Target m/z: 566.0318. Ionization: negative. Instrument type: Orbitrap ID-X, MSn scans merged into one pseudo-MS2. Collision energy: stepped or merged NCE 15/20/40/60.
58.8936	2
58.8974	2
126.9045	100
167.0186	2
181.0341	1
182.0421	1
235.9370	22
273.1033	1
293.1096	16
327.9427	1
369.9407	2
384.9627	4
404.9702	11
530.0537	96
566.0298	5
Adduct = [M+Cl]-
Neutral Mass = 531.0631
Formula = C21H21F3IN3O2
Fragments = 530.0537 C21H20F3IN3O2-, 235.9370 C6H4FIN-, 126.9045 I-
Name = Cobimetinib
Smiles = O=C(c1ccc(F)c(F)c1Nc1ccc(I)cc1F)N1CC(O)(C2CCCCN2)C1
